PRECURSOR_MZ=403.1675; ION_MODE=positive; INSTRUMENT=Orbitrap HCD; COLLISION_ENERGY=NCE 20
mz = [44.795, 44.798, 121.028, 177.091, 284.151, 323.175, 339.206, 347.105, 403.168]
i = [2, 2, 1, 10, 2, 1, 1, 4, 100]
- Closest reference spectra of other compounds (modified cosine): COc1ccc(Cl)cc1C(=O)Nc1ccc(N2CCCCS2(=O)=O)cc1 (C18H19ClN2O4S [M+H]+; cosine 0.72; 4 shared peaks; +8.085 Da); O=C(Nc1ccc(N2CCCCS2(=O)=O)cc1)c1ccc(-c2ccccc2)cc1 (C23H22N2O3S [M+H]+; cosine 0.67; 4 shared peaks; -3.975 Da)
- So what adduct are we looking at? [M+H]+
- Elemental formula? C21H26N2O4S
- What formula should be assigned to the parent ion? C21H27N2O4S+
- What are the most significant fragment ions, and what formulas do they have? 347.105 C17H19N2O4S+, 177.091 C11H13O2+
- Unsaturation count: 10
- What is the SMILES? c1(OCCCC)ccc(C(=O)Nc2ccc(N3CCCCS3(=O)=O)cc2)cc1
